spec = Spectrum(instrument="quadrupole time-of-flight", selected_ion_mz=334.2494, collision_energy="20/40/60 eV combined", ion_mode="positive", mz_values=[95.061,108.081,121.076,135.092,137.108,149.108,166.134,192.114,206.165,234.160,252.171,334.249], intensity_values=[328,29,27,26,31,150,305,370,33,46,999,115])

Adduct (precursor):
[M+H]+
Elemental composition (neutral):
C19H31N3O2
Common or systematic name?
2-(cyclohexyloxy)-1-{3-[(1-methyl-1H-pyrazol-4-yl)methyl]pyrrolidin-1-yl}butan-1-one
Canonical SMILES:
CCC(OC1CCCCC1)C(=O)N1CCC(Cc2cnn(C)c2)C1
